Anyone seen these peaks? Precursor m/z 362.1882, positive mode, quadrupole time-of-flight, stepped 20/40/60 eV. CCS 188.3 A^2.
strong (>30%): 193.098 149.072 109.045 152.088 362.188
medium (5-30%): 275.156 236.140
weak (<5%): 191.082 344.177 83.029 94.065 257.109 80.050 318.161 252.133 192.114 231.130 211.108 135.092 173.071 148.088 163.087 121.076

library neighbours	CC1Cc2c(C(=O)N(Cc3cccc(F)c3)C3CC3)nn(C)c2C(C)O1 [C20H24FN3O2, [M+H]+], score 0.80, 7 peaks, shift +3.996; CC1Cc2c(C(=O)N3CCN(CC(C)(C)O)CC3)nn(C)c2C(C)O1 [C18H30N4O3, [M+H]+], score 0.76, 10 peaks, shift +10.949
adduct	[M+H]+
formula	C19H24FN3O3
fragments	236.140 C12H18N3O2+, 152.088 C9H11FN+, 109.045 C7H6F+
smiles	CC1Cc2c(C(=O)N(CCO)Cc3cccc(F)c3)nn(C)c2C(C)O1
